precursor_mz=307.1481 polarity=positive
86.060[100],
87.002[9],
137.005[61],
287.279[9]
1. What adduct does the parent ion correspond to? [M+H]+
2. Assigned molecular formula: C16H22N2O2S
3. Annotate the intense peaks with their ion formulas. 137.005 C7H5OS+; 86.060 C4H8NO+
4. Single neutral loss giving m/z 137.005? C9H18N2O
5. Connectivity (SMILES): CC(C)=CCSc1ccccc1C(=O)NCCCC(N)=O
6. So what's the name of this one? 4-({2-[(3-methylbut-2-en-1-yl)sulfanyl]phenyl}formamido)butanamide
7. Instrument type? Bruker timsTOF Pro 2
8. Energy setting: 40 eV
9. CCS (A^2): 165.1
